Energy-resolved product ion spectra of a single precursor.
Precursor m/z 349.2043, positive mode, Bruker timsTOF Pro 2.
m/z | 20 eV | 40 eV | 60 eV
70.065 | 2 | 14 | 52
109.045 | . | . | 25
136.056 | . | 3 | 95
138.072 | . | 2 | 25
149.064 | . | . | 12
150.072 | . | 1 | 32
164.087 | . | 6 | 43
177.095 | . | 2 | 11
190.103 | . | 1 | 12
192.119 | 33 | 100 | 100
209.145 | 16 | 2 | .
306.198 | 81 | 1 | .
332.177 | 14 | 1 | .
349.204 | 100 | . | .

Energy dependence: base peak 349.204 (C18H26FN4O2+) at low CE -> 192.119 (C12H15FN+) at high CE.
1. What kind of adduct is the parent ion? [M+H]+
2. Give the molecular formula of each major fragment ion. 332.177 C18H23FN3O2+; 306.198 C17H25FN3O+; 209.145 C12H18FN2+; 192.119 C12H15FN+; 190.103 C12H13FN+; 177.095 C11H12FN+; 164.087 C10H11FN+; 150.072 C9H9FN+
3. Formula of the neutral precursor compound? C18H25FN4O2
4. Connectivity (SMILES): Cc1ccc(F)c(N2CCCC(NC(=O)C3CCCN3C(N)=O)C2)c1
5. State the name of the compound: (2S)-N2-[1-(2-fluoro-5-methylphenyl)piperidin-3-yl]pyrrolidine-1,2-dicarboxamide
